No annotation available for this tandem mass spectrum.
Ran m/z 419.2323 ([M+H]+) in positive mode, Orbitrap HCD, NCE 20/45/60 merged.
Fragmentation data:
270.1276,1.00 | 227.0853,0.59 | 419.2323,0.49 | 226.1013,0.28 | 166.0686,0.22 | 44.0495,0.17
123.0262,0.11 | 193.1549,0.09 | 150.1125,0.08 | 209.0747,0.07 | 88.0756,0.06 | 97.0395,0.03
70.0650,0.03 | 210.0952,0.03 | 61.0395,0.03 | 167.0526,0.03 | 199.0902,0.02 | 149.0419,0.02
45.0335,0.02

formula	C18H34N4O5S
groups	amide, primary amine, urea, thioether
smiles	NCCOCCOCCOCCNC(=O)CCCCC1SCC2NC(=O)NC21
name	Biotin-PEG3-Amine
